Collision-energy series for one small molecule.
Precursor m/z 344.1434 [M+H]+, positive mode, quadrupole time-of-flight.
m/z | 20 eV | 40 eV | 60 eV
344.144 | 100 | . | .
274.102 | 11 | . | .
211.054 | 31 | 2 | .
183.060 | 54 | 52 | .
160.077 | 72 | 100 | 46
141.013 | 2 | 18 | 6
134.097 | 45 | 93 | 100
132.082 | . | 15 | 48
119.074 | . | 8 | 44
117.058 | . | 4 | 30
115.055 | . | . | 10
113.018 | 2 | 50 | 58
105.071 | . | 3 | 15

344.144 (C18H22N3O2S+) is most intense at low collision energy but is overtaken by 134.097 (C9H12N+) at high collision energy.
1. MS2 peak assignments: 274.102 C14H16N3OS+; 183.060 C8H11N2OS+; 160.077 C10H10NO+; 141.013 C5H5N2OS+; 134.097 C9H12N+; 132.082 C9H10N+; 119.074 C8H9N+; 117.058 C8H7N+
2. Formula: C18H21N3O2S
3. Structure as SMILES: Cc1cccc2c1N(C(=O)Cc1csc(NC(=O)C(C)C)n1)CC2
